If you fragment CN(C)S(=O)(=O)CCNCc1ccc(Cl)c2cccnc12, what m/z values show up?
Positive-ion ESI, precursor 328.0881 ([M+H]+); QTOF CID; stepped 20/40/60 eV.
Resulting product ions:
over 30%	141.058 [C10H7N+] 176.027 [C10H7ClN+]
5 to 30%	283.031 [C12H12ClN2O2S+] 328.089 [C14H19ClN3O2S+]
up to 5%	140.050 [C10H6N+]
Ion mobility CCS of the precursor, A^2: 168.9
